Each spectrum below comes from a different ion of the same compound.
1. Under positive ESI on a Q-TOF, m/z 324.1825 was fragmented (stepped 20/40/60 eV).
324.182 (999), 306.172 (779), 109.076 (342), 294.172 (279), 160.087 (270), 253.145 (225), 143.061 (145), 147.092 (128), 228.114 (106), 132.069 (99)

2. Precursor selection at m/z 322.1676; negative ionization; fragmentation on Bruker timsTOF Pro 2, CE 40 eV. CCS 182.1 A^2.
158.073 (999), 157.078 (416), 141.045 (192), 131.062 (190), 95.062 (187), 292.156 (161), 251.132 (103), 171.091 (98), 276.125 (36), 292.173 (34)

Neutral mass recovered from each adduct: 323.1752 from 324.1825 as [M+H]+, 323.1749 from 322.1676 as [M-H]-.
Q: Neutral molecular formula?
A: C18H21N5O
Q: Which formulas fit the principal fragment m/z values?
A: from the [M+H]+ precursor, 306.172 C18H20N5+; 294.172 C17H20N5+; 160.087 C9H10N3+; 143.061 C9H7N2+; 109.076 C6H9N2+
Q: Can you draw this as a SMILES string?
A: Cc1cccc2c(NC3CCOC3c3cnn(C)c3C)ncnc12
